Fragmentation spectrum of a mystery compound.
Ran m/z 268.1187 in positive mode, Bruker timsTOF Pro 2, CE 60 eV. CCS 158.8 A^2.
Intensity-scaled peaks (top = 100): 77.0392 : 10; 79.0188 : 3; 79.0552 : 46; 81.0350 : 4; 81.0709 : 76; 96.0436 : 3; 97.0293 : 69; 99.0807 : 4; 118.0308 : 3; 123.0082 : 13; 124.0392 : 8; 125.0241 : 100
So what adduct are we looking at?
[M+H]+
Which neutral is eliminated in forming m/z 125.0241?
C7H13NO2
Predicted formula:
C13H17NO5
Predicted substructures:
carboxylic acid, amide, alcohol, furan
Known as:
3-{[(1-hydroxycyclohexyl)formamido]methyl}furan-2-carboxylic acid
Top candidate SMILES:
O=C(O)c1occc1CNC(=O)C1(O)CCCCC1
